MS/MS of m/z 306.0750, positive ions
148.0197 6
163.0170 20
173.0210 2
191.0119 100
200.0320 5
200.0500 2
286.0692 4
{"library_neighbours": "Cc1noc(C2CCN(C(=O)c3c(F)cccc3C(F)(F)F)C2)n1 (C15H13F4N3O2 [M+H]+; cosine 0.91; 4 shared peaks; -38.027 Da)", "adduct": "[M+H]+", "formula": "C13H11F4NO3", "precursor_ion": "C13H12F4NO3+", "name": "1-[4-fluoro-2-(trifluoromethyl)benzoyl]pyrrolidine-3-carboxylic acid", "smiles": "O=C(O)C1CCN(C(=O)c2ccc(F)cc2C(F)(F)F)C1", "instrument": "Bruker timsTOF Pro 2", "collision_energy": "40 eV", "ccs": "156.1"}
